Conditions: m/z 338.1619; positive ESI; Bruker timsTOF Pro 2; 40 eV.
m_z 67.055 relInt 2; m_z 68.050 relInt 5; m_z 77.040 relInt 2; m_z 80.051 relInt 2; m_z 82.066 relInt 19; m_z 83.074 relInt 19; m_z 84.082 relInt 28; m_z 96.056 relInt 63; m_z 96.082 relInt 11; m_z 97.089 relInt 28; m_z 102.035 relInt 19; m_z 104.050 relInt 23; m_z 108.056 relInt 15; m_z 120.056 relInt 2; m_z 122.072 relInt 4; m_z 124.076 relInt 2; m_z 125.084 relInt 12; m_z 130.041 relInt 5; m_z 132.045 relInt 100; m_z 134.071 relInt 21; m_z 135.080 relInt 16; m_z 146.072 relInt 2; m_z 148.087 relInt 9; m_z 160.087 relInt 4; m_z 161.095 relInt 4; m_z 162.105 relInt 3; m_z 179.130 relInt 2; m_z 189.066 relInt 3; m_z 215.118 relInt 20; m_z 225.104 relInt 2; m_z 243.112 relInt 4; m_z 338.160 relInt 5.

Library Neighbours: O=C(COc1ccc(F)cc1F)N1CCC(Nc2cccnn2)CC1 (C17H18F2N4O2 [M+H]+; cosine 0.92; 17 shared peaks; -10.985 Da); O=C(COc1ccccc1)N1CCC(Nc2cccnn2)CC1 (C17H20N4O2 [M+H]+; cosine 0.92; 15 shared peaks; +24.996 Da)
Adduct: [M+H]+
Neutral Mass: 337.1539
Candidate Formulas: C18H19N5O2 (+2.2 ppm), C15H23ClF3N3 (+4.0 ppm), C11H24FN7S2 (+8.2 ppm); 37 CHNOPSFCl formulas within 10 ppm
Formula: C18H19N5O2
Fragments: 132.045 C8H6NO+, 104.050 C7H6N+, 97.089 C6H11N+, 96.056 C4H6N3+, 84.082 C5H10N+
Diagnostic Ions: 84.082 = tetrahydropyridinium (piperidine type)
Name: 4-(2-oxo-2-{4-[(pyridazin-3-yl)amino]piperidin-1-yl}ethoxy)benzonitrile
Smiles: N#Cc1ccc(OCC(=O)N2CCC(Nc3cccnn3)CC2)cc1
